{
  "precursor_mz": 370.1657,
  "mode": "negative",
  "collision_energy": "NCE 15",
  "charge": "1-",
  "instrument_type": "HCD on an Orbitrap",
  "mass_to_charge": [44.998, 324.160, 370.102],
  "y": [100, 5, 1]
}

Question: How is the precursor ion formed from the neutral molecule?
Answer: [M+HCOO]-
Question: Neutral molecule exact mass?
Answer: 325.1678
Question: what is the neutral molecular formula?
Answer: C20H23NO3
Question: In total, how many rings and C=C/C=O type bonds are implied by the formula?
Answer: 10
Question: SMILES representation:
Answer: CCc1ccc(CCNC(=O)c2ccc(C3(O)COC3)cc2)cc1
